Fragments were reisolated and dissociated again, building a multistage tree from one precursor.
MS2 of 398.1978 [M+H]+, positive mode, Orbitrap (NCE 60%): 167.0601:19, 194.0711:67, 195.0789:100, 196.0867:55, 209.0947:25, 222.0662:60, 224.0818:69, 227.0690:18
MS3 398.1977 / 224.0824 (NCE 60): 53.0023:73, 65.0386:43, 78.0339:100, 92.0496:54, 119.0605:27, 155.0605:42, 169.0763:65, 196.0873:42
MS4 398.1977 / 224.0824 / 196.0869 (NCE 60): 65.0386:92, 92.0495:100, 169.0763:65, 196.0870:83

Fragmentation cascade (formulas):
C24H24N5O+, minus C11H14N2 gives C13H10N3O+, minus CO gives C12H10N3+
{"formula": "C24H23N5O", "smiles": "Cc1ccccc1N1CCN(C(=O)c2ccc(-n3cnc4ccccc43)nc2)CC1"}
